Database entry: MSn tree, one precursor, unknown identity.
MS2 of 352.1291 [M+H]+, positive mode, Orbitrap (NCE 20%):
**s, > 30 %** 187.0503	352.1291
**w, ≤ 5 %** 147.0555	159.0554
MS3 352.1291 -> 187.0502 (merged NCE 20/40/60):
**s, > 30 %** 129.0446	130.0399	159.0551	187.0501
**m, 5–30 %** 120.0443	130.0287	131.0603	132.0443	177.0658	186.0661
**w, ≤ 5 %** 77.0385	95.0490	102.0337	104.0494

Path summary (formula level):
C19H18N3O4+ -(C9H11NO2)-> C10H7N2O2+
{"formula": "C19H17N3O4", "class": "Carboxylic acids and derivatives / Amino acids, peptides, and analogues", "smiles": "O=C(Cn1cnc2ccccc2c1=O)NC(Cc1ccccc1)C(=O)O"}
